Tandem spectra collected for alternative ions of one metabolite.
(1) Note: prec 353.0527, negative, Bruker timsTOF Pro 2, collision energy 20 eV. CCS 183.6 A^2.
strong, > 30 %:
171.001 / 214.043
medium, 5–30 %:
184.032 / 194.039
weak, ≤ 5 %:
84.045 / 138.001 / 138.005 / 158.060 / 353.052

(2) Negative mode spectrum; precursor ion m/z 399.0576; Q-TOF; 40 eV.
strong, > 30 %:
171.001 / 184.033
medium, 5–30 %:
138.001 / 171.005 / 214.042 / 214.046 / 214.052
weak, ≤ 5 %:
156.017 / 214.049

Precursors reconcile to 354.0600 from 353.0527 as [M-H]-; 354.0594 from 399.0576 as [M+HCOO]-.
Question: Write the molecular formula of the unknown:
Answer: C16H16ClFN2O2S
Question: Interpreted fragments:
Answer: from the [M-H]- precursor, 184.032 C9H8ClFN-, 158.060 C10H8NO-, 84.045 C4H6NO-
Question: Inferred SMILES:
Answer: c1sccc1CNC(=O)N1CCOC(c2ccc(F)c(Cl)c2)C1
